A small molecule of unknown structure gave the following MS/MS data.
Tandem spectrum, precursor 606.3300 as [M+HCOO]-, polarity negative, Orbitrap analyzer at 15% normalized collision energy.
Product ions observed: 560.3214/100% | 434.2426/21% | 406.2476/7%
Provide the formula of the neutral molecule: C32H43N5O4
Translate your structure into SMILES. CNC(C)C(=O)NC1CN(C(=O)CC(C)C)CCC2CCC(C(=O)NC(c3ccccc3)c3ccccc3)N2C1=O
